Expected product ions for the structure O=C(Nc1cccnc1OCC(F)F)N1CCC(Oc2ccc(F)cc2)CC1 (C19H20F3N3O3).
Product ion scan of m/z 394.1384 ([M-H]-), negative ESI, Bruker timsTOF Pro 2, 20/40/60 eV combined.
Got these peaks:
INTENSE [over 30%]: 111.0245 394.1383 [C19H19F3N3O3-]. MODERATE [5 to 30%]: 135.0194 [C6H3N2O2-] 374.1336 [C19H18F2N3O3-]. FAINT [up to 5%]: 91.0176 [C6H3O-] 133.0406 [C7H5N2O-] 282.1028.
CCS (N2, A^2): 218.2
